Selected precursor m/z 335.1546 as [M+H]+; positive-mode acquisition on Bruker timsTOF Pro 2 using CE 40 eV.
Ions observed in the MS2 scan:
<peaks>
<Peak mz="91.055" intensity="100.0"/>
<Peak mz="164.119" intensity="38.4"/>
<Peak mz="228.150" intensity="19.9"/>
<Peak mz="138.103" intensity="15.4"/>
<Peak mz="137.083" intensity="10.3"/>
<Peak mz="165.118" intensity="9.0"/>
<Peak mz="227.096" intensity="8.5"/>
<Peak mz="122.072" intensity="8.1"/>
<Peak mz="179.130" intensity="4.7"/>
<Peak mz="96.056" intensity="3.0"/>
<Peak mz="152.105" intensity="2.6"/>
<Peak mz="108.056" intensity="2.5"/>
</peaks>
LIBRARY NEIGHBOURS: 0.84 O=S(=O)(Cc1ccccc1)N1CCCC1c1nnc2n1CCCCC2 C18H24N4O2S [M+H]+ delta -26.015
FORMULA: C16H22N4O2S
DIAGNOSTIC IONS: 91.055 = benzyl/tropylium
SMILES: CC(NS(=O)(=O)Cc1ccccc1)c1nnc2n1CCCCC2
NAME: 1-phenyl-N-(1-{5H,6H,7H,8H,9H-[1,2,4]triazolo[4,3-a]azepin-3-yl}ethyl)methanesulfonamide
